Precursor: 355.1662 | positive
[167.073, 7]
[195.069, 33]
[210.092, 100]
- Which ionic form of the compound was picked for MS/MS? [M+H]+
- Monoisotopic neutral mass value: 354.1580
- Which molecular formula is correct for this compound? C20H22N2O4
- Note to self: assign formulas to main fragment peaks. 210.092 C14H12NO+; 195.069 C13H9NO+; 167.073 C12H9N+
- Determine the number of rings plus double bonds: 11
- Key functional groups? carboxylic acid; amide; aniline nitrogen; benzene ring; morpholine
- Molecular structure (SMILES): CN(c1ccccc1)c1ccccc1C(=O)N1CCOC(CC(=O)O)C1
- Instrument: Bruker timsTOF Pro 2
- Energy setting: 20/40/60 eV combined
- Collision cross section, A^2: 178.3
